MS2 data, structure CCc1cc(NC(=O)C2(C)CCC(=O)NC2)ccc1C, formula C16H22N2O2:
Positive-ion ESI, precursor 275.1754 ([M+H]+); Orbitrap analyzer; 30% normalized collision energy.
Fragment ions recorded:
peak 55.018 / 5 "C3H3O+"
peak 69.033 / 2 "C4H5O+"
peak 69.070 / 8 "C5H9+"
peak 84.080 / 3 "C5H10N+"
peak 112.075 / 100 "C6H10NO+"
peak 136.112 / 4 "C9H14N+"
peak 218.154 / 7 "C14H20NO+"
peak 246.149 / 18 "C15H20NO2+"
peak 275.175 / 2 "C16H23N2O2+"
